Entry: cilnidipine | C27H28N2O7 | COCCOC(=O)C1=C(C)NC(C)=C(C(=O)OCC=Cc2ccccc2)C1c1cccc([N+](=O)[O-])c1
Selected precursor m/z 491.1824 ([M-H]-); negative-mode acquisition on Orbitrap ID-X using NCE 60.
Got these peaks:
45.9929; 100 / 92.0262; 62 / 105.0579; 7 / 122.0242; 14 / 149.0476; 19 / 207.0683; 38 / 224.0711; 20 / 237.0664; 12
